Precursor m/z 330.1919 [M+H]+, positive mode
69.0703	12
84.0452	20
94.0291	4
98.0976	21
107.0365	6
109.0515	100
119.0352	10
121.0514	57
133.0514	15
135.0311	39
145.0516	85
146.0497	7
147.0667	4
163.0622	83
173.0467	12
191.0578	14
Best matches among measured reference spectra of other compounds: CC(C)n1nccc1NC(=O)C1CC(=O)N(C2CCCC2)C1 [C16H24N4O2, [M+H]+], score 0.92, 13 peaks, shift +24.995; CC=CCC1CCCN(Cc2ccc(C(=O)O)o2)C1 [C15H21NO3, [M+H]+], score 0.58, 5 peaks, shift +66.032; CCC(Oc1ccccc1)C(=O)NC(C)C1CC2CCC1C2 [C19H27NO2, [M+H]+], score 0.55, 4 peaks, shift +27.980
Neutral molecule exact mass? 329.1852
Which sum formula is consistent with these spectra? C17H23N5O2
Canonical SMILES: CC(C)n1cc(C#N)c(NC(=O)C2CC(=O)N(C3CCCC3)C2)n1
Annotated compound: N-[4-cyano-1-(propan-2-yl)-1H-pyrazol-3-yl]-1-cyclopentyl-5-oxopyrrolidine-3-carboxamide
Instrument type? Bruker timsTOF Pro 2
CE: 60 eV
Collision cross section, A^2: 181.7
